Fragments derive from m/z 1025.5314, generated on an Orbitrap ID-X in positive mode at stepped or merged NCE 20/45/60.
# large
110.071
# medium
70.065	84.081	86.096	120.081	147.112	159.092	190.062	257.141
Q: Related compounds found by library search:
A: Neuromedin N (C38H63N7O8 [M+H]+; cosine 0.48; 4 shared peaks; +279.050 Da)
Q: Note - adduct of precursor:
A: [M+H]+
Q: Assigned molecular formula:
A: C50H68N14O10
Q: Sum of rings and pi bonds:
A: 24
Q: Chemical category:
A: Amino acids, peptides, and analogues
Q: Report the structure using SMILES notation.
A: CCCCC(NC(C)=O)C(=O)NC1CC(=O)NCCCCC(C(=O)O)NC(=O)C(Cc2c[nH]c3ccccc23)NC(=O)C(CCCN=C(N)N)NC(=O)C(Cc2ccccc2)NC(=O)C(Cc2cnc[nH]2)NC1=O
Q: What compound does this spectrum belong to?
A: Bremelanotide
